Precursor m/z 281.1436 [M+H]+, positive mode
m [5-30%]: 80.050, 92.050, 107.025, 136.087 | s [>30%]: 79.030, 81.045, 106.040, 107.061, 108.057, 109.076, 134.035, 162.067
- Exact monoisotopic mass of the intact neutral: 280.1358
- MolecularFormula: C13H20N4OS
- What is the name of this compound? 1-(2-cyclopropylpyrimidin-5-yl)-3-[1-(methylsulfanyl)butan-2-yl]urea
- Propose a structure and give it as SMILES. CCC(CSC)NC(=O)Nc1cnc(C2CC2)nc1
- Instrument: Bruker timsTOF Pro 2
- CE: 60 eV
- CCS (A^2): 172.9
